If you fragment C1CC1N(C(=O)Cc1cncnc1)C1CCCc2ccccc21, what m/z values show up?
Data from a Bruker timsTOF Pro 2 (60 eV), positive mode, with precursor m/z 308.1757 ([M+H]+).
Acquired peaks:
(91.0548, 1000)
(93.0451, 156)
(94.0536, 382)
(115.0549, 121)
(116.0628, 223)
(121.0405, 217)
(129.0707, 183)
(131.0866, 522)
Collision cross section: 177.5
